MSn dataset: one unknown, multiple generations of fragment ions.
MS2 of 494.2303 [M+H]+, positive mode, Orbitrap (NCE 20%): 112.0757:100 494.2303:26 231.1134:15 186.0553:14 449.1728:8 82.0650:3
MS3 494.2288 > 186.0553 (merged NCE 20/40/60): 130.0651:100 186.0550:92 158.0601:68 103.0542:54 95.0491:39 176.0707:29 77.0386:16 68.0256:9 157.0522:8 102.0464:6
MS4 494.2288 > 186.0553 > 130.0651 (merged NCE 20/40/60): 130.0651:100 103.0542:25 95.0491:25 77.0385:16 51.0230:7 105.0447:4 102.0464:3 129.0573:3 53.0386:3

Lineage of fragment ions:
C28H28N7O2+ -(C17H20N6)-> C11H8NO2+ -(C2O2)-> C9H8N+
What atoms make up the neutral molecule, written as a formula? C28H27N7O2
Title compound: JNK-IN-7
Best-matching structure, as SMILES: CN(C)CC=CC(=O)Nc1cccc(C(=O)Nc2ccc(Nc3nccc(-c4cccnc4)n3)cc2)c1
